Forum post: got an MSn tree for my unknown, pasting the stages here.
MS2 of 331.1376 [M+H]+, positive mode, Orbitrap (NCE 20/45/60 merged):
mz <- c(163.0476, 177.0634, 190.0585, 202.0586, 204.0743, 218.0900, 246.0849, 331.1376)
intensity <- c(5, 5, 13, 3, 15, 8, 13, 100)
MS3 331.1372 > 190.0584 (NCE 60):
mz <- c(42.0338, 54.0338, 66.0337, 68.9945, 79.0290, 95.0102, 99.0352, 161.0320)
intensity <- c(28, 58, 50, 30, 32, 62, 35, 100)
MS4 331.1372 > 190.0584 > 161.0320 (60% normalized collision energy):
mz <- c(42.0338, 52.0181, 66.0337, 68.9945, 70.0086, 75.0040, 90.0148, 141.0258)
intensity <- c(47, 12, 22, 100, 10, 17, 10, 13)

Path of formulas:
C14H18F3N4O2+ -(C7H11NO2)-> C7H7F3N3+ -(CH3N)-> C6H4F3N2+
State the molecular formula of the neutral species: C14H17F3N4O2
What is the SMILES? Cc1nc(N2CCOC(C(=O)NC3CC3)C2)cc(C(F)(F)F)n1
What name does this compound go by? N-cyclopropyl-4-[2-methyl-6-(trifluoromethyl)pyrimidin-4-yl]morpholine-2-carboxamide
